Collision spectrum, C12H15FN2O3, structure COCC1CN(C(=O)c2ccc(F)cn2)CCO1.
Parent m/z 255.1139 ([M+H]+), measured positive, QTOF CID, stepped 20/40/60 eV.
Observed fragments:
71.049 | 3
75.011 | 3
76.018 | 15
82.065 | 4
96.025 | 100
123.036 | 10
124.020 | 25
167.062 | 47
168.046 | 6
197.072 | 2
223.088 | 10
255.114 | 21
